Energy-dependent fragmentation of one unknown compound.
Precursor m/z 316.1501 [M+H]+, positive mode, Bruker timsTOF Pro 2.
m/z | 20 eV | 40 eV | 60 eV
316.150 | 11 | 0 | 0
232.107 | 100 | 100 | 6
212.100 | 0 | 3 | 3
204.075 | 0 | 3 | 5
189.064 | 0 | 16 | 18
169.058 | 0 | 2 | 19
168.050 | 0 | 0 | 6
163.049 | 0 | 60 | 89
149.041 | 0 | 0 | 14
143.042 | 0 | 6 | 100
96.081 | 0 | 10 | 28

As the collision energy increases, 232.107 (C10H13F3N3+) gives way to 143.042 (C6H5F2N2+) as the dominant ion.
Fragments: 232.107 C10H13F3N3+, 189.064 C8H8F3N2+, 169.058 C8H7F2N2+, 163.049 C6H6F3N2+, 143.042 C6H5F2N2+, 96.081 C6H10N+
Formula: C12H16F3N7
Smiles: Cn1nnnc1CN1CCCC(c2ncc(C(F)(F)F)[nH]2)C1
